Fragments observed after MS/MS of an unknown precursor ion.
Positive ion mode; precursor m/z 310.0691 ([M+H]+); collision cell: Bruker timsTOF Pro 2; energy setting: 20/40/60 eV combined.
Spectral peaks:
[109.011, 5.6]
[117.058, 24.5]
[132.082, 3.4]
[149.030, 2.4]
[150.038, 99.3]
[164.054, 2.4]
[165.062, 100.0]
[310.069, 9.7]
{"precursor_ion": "C13H16N3O2S2+", "formula": "C13H15N3O2S2", "rdbe": "8", "smiles": "Cc1ncc(S(=O)(=O)N2c3ccccc3SCC2C)[nH]1", "name": "3-methyl-4-[(2-methyl-1H-imidazol-5-yl)sulfonyl]-3,4-dihydro-2H-1,4-benzothiazine"}
